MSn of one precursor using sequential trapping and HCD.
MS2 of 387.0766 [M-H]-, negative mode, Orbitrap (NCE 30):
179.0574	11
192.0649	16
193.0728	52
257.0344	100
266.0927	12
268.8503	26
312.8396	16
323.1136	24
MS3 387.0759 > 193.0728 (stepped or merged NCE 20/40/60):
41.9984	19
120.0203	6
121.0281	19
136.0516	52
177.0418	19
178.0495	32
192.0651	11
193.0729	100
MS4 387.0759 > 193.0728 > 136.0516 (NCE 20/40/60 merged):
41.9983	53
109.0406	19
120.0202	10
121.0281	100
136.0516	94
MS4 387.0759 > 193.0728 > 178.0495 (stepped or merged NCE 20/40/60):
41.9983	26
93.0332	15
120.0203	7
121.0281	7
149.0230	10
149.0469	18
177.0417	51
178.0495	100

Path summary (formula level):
C17H15N4O5S- -(C9H6O3S)-> C8H9N4O2- -(C2H3NO)-> C6H6N3O-
C17H15N4O5S- -(C9H6O3S)-> C8H9N4O2- -(CH3)-> C7H6N4O2-
Anyone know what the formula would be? C17H16N4O5S
Annotated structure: c1(C#CCn2c(=O)n(C)c(=O)c3c2nc(S(C)(=O)=O)n3C)cccc(O)c1
